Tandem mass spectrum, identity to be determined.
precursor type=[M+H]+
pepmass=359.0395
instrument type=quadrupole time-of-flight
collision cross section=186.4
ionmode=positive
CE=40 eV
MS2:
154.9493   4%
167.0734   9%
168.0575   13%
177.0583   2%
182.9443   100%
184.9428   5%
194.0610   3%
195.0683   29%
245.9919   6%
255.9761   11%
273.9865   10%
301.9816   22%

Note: [M+H]+ assumed; M = 359.0395 - 1.0073 = 358.0322 Da.
Allowing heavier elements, C17H15BrN2O2 fits at +1.5 ppm (RDBE 11).
My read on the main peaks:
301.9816 C14H9BrNO2+, loss of C3H7N
273.9865 C13H9BrNO+, loss of C4H7NO
255.9761 C13H7BrN+, loss of C4H9NO2
245.9919 C12H9BrN+, loss of C5H7NO2
195.0683 C13H9NO+, loss of C4H7BrNO
182.9443 C7H4BrO+, loss of C10H12N2O
167.0734 C12H9N+, loss of C5H7BrNO2
Fragmentation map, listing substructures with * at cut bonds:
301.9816 *C(=O)c1cccc(NC(=O)c2cccc(Br)c2)c1
273.9865 *c1cccc(NC(=O)c2cccc(Br)c2)c1
195.0683 *c1cccc(NC(=O)c2cccc(*)c2)c1
182.9443 *C(=O)c1cccc(Br)c1
Thus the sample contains 3-bromo-N-[3-(cyclopropylcarbamoyl)phenyl]benzamide (C17H15BrN2O2), drawn as O=C(Nc1cccc(C(=O)NC2CC2)c1)c1cccc(Br)c1.
